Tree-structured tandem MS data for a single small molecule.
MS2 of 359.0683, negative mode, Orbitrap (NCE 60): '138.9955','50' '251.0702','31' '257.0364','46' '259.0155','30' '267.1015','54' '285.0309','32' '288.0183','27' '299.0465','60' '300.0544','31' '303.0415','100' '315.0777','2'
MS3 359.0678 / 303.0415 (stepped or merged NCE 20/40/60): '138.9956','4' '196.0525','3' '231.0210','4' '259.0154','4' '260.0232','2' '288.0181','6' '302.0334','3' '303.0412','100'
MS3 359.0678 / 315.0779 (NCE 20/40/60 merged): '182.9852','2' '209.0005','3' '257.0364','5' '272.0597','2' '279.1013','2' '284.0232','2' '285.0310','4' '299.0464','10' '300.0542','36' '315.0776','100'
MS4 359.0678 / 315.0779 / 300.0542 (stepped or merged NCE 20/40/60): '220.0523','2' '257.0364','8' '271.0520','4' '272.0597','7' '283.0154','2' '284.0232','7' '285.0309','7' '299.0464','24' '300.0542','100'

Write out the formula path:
C19H16ClO5-, minus C3H4O gives C16H12ClO4-
C19H16ClO5-, minus CO2 gives C18H16ClO3-, minus CH3 gives C17H13ClO3-
{"adduct": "[M-H]-", "formula": "C19H17ClO5", "class": "Phenylpropanoids and polyketides > Depsides and depsidones", "smiles": "CC=C(C)c1cc(O)c(C)c2c1Oc1cc(O)c(Cl)c(C)c1C(=O)O2", "name": "2-Chlorounguinol", "reported_from": "Aspergillus unguis"}
